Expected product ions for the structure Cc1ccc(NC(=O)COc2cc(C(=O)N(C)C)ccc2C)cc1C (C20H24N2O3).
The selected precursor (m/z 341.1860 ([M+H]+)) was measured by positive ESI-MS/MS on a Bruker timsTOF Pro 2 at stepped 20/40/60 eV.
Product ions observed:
large (> 30 %) | 296.1299
medium (5–30 %) | 134.0971; 135.0450; 341.1868
small (≤ 5 %) | 91.0550; 107.0519; 119.0498; 119.0838; 175.0405; 180.1022
CCS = 183.2
